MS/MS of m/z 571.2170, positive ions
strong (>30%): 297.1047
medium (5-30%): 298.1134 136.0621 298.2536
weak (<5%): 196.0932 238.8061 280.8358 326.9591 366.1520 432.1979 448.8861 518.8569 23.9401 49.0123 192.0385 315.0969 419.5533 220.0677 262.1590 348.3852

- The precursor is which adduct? [2M+Na]+
- Assigned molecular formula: C15H18N2OS
- Structure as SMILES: O=C(CCCc1nc2ccccc2s1)NCC1CC1
- MS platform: Bruker timsTOF Pro 2
- Energy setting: 60 eV
- CCS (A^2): 232.3
